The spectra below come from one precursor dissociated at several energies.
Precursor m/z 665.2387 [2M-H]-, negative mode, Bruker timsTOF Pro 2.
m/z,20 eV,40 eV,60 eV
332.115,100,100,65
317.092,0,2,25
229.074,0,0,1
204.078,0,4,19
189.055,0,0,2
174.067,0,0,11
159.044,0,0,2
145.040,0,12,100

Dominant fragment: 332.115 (C18H14N5O2-) at low energy, 145.040 (C8H5N2O-) at high energy.
- What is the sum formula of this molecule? C18H15N5O2
- Tentative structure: COc1ccc(-c2nc(CNC(=O)c3ccc(C#N)cc3)n[nH]2)cc1
